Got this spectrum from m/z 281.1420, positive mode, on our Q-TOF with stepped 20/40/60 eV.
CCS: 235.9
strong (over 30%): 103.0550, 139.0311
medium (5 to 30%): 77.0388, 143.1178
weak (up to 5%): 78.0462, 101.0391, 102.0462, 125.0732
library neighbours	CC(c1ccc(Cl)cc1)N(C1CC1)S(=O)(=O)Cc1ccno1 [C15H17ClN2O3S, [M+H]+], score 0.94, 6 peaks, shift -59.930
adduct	[M+H]+
formula	C15H21ClN2O
fragments	143.1178 C7H15N2O+; 139.0311 C8H8Cl+; 103.0550 C8H7+; 101.0391 C8H5+; 78.0462 C6H6+; 77.0388 C6H5+
smiles	CCC(N)C(=O)N(C1CC1)C(C)c1ccc(Cl)cc1
